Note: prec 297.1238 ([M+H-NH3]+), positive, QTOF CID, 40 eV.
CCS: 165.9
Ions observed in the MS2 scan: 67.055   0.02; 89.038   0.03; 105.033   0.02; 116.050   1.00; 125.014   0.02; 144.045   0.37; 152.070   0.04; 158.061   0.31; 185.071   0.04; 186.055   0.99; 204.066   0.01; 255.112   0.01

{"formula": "C17H19N3O3", "groups": "amide, benzene ring", "smiles": "Cc1oc(-c2ccccc2)nc1C(=O)NC1CCC(C(N)=O)C1"}
